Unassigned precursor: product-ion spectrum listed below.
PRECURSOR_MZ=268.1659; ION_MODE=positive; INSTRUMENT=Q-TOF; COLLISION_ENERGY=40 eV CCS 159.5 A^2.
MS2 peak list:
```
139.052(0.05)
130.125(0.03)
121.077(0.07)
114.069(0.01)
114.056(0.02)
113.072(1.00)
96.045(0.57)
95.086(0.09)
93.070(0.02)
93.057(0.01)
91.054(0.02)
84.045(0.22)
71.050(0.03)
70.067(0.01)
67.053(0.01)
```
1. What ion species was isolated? [M+H]+
2. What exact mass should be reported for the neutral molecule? 267.1583
3. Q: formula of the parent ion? C13H22N3O3+
4. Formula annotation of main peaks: 130.125 C7H16NO+; 121.077 C7H9N2+; 113.072 C5H9N2O+; 96.045 C5H6NO+; 95.086 C7H11+; 84.045 C4H6NO+
5. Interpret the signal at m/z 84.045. C4H6NO+
6. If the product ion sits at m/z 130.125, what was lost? C6H6N2O2
7. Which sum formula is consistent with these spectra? C13H21N3O3
8. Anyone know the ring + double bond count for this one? 5
9. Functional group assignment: urea
10. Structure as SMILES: Cc1cc(CNC(=O)NC(C)C2CCCCO2)no1
